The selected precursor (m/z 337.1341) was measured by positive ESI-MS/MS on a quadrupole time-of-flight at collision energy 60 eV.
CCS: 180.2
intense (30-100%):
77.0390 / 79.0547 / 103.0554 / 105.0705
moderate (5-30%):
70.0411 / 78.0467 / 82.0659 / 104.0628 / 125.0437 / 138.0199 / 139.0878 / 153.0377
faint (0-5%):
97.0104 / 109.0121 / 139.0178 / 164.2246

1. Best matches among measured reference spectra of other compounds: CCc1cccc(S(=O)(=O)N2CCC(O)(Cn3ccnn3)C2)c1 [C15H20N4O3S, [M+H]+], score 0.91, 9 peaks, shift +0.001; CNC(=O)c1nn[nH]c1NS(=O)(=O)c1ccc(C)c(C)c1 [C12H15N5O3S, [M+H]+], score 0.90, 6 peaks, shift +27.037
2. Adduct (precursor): [M+H]+
3. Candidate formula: C15H20N4O3S
4. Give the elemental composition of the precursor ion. C15H21N4O3S+
5. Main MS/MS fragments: 105.0705 C8H9+, 103.0554 C8H7+, 79.0547 C6H7+, 77.0390 C6H5+, 70.0411 C2H4N3+
6. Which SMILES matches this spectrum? CCc1ccc(S(=O)(=O)N2CCC(O)(Cn3ccnn3)C2)cc1
